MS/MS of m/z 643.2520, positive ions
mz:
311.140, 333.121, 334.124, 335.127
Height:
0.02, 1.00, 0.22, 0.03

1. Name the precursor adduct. [2M+Na]+
2. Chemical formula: C18H18N2O3
3. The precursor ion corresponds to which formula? C36H36N4NaO6+
4. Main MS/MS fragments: 333.121 C18H18N2NaO3+
5. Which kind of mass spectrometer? Bruker timsTOF Pro 2
6. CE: 20 eV
7. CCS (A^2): 239.4
